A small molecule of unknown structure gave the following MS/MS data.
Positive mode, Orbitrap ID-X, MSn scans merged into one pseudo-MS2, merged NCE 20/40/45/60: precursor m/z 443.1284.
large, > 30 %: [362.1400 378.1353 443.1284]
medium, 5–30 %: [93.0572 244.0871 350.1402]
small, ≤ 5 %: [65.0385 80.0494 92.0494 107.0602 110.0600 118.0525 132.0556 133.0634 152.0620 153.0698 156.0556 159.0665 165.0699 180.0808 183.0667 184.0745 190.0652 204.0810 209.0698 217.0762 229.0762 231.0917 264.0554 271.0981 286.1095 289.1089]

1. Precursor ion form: [M+H]+
2. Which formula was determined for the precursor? C23H19N6O2S+
3. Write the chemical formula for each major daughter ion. 362.1400 C23H16N5+; 271.0981 C17H11N4+; 93.0572 C6H7N+; 92.0494 C6H6N+
4. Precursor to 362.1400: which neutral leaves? H3NO2S
5. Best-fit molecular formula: C23H18N6O2S
6. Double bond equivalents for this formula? 18
7. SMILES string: NS(=O)(=O)c1ccc(Nc2nc(-c3cccc(-c4ccccc4)c3)c3[nH]cnc3n2)cc1
8. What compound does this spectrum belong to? CDK2 inhibitor 73
